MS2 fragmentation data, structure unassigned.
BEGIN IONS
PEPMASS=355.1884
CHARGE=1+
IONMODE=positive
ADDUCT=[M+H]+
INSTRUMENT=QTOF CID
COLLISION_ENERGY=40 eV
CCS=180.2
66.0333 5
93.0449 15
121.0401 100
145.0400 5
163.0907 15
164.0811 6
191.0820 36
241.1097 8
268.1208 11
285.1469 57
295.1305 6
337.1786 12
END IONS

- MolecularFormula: C18H22N6O2
- Annotated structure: CC(C)C(=O)Nc1cc(C(=O)N2CCN(c3cnccn3)CC2)ccn1
